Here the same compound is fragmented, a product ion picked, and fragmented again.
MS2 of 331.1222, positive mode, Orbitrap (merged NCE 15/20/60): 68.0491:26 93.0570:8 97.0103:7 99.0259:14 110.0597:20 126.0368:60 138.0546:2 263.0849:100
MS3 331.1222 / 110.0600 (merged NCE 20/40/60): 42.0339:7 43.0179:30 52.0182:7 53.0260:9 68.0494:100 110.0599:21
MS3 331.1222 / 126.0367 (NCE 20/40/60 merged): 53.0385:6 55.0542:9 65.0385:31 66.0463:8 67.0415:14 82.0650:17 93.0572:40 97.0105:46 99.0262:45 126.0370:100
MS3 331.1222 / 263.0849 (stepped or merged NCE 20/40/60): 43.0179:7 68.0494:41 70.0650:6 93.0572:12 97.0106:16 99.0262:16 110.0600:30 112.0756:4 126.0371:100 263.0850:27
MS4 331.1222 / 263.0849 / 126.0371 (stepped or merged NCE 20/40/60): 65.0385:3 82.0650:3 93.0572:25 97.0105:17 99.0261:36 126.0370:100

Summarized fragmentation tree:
C16H19N4O2S+, minus C10H11N3OS gives C6H8NO+
C16H19N4O2S+, minus C10H11N3O2 gives C6H8NS+
C16H19N4O2S+, minus C3H4N2 gives C13H15N2O2S+, minus C7H7NO2 gives C6H8NS+
{"adduct": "[M+H]+", "formula": "C16H18N4O2S", "smiles": "Cc1noc(C)c1CC(=O)NCC(c1cccs1)n1cccn1"}
